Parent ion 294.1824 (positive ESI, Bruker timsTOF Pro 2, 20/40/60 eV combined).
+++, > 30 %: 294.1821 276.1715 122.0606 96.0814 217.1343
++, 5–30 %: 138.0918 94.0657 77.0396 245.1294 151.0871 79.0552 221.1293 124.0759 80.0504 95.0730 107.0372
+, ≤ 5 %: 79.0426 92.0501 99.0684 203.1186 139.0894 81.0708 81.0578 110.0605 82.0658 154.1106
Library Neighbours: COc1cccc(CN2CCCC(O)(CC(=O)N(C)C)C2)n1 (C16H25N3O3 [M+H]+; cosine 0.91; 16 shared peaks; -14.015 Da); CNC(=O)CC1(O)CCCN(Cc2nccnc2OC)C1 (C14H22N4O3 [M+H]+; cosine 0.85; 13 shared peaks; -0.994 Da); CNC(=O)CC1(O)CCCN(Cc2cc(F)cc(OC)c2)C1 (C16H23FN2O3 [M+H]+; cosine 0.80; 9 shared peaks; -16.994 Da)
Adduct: [M+H]+
Formula: C15H23N3O3
Fragments: 276.1715 C15H22N3O2+, 217.1343 C13H17N2O+, 138.0918 C8H12NO+, 122.0606 C7H8NO+, 96.0814 C6H10N+
Name: 2-{3-hydroxy-1-[(6-methoxypyridin-2-yl)methyl]piperidin-3-yl}-N-methylacetamide
Smiles: CNC(=O)CC1(O)CCCN(Cc2cccc(OC)n2)C1
